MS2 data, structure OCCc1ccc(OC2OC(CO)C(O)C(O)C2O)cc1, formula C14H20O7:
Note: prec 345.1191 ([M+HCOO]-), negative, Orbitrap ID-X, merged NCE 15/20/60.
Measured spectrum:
30-100%	44.998 [CHO2-]
5-30%	137.061 [C8H9O2-] / 161.046 [C6H9O5-] / 345.117
0-5%	299.112 [C14H19O7-]
